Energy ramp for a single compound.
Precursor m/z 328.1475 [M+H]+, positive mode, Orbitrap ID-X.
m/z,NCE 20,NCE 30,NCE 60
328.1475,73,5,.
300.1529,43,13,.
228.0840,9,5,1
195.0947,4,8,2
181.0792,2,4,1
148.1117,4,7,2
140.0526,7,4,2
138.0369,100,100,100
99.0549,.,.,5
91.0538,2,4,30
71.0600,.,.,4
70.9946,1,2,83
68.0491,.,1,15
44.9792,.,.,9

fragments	300.1529 C17H22N3S+; 138.0369 C7H8NS+; 91.0538 C7H7+; 68.0491 C4H6N+
formula	C18H21N3OS
smiles	O=C1CN(Cc2csc(C3CC3)n2)CCN1Cc1ccccc1
